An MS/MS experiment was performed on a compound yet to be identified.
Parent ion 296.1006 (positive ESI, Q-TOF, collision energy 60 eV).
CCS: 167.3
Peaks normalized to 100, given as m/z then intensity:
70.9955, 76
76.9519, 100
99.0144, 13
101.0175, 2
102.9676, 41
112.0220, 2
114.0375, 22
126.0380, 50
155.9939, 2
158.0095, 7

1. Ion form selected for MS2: [M+H]+
2. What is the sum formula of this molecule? C12H17N5S2
3. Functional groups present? thioether, thiazole
4. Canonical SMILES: CCc1nc(CSc2nnnn2C2CCCC2)cs1
5. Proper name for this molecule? 1-cyclopentyl-5-{[(2-ethyl-1,3-thiazol-4-yl)methyl]sulfanyl}-1H-1,2,3,4-tetrazole
